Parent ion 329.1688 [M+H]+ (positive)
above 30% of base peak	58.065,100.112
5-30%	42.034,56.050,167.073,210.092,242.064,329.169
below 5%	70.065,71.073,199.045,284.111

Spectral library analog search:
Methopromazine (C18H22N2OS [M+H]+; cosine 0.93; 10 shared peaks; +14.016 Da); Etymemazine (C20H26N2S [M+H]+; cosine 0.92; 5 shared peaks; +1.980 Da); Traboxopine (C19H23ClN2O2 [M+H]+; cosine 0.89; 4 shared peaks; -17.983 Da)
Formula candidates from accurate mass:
C13H23F3N2O4 (+1.6 ppm), C19H24N2OS (+1.8 ppm), C9H25N6O5P (-2.7 ppm), C10H25ClN6O4 (-3.2 ppm), C18H29ClOS (-3.8 ppm); 19 CHNOPSFCl formulas within 5 ppm
Anyone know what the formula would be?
C19H24N2OS
Ion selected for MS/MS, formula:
C19H25N2OS+
Which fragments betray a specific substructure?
58.065 = dimethyliminium
Moieties:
methoxy, tertiary amine, aniline nitrogen, benzene ring
Can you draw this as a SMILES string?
COc1ccc2c(c1)N(CC(C)CN(C)C)c1ccccc1S2
Name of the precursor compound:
Levomepromazine
Instrument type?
Orbitrap ID-X, MSn scans merged into one pseudo-MS2
Energy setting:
stepped or merged NCE 20/30/40/60
